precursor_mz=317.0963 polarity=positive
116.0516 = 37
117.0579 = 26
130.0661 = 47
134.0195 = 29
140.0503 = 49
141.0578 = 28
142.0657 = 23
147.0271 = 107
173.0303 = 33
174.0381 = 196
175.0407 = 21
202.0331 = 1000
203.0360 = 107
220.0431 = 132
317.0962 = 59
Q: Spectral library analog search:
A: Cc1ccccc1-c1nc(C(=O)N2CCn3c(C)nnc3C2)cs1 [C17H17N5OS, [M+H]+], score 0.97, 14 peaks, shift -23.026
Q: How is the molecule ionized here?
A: [M+H]+
Q: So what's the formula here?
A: C16H16N2O3S
Q: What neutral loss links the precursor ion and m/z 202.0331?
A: C5H9NO2
Q: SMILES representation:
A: Cc1ccccc1-c1nc(C(=O)N(CC(=O)O)C2CC2)cs1
Q: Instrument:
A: Bruker timsTOF Pro 2
Q: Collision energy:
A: 20/40/60 eV combined
Q: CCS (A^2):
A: 173.0
